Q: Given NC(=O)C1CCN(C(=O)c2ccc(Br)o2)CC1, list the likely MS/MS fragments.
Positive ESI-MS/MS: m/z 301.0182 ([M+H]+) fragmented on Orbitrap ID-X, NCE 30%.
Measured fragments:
255.9965(999) [C10H11BrNO2+];172.9231(690) [C5H2BrO2+];283.9915(360) [C11H11BrNO3+]
201.9497(146) [C6H5BrNO2+];112.0755(84) [C6H10NO+];301.0179(56) [C11H14BrN2O3+]
127.0864(24) [C6H11N2O+];110.0599(21) [C6H8NO+]
